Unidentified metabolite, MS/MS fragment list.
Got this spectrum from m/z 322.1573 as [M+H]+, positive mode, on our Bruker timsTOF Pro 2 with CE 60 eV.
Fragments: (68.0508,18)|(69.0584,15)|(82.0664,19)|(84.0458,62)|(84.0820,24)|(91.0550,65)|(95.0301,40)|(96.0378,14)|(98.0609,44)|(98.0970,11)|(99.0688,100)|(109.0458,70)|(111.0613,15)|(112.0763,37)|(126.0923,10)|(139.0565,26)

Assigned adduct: [M+H]+. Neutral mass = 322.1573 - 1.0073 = 321.1500 Da.
For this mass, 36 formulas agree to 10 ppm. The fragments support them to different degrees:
C13H21F2N3O4 0.0 ppm, 100%
C16H20FN3O3 +3.6 ppm, 100%
C11H18F3N7O -7.7 ppm, 100%
C16H20FN3O3 and C13H21F2N3O4 tie on the fragments. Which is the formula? C16H20FN3O3 (+3.6 ppm, RDBE 8).
Explained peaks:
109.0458 C7H6F+, loss of C9H15N3O3; fluorobenzyl
99.0688 C5H9NO+, loss of C11H12FN2O2
98.0609 C5H8NO+, loss of C11H13FN2O2
95.0301 C6H4F+, loss of C10H17N3O3
84.0458 C4H6NO+, loss of C12H15FN2O2
Bond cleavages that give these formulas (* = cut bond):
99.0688 *C1C(C)OCCN1*
98.0609 *C1C(C)OCCN1*
95.0301 *c1ccccc1F
Our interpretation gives (2R,3S)-4-[2-(2-fluorophenoxy)ethyl]-2-methyl-3-(3-methyl-1,2,4-oxadiazol-5-yl)morpholine (C16H20FN3O3): N1(CCOc2ccccc2F)CCOC(C)C1c1nc(C)no1
